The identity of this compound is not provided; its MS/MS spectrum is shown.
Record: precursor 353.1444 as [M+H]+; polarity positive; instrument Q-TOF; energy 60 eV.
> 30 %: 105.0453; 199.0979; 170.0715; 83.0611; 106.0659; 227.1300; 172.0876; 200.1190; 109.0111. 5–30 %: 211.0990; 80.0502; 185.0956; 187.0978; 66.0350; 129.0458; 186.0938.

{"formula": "C19H20N4OS", "smiles": "Cc1cc(N2CC(C)OC(c3ccsc3)C2)nc(-c2ccncc2)n1"}
